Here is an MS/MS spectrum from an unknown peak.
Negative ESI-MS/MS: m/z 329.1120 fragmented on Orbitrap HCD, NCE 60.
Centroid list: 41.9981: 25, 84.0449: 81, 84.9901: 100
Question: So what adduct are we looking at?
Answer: [M-H]-
Question: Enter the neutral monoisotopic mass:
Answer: 330.1191
Question: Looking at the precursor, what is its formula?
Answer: C15H16F3N2O3-
Question: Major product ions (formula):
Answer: 84.9901 CF3O-, 84.0449 C4H6NO-, 41.9981 CNO-
Question: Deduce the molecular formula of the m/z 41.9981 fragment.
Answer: CNO-
Question: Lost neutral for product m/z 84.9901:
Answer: C14H16N2O2
Question: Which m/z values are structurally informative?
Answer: 41.9981 = cyanate
Question: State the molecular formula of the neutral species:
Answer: C15H17F3N2O3
Question: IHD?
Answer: 7
Question: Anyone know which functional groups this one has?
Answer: amide, lactam, benzene ring, trifluoromethyl
Question: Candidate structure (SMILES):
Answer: CC(CN1CCCC1=O)NC(=O)c1ccc(OC(F)(F)F)cc1
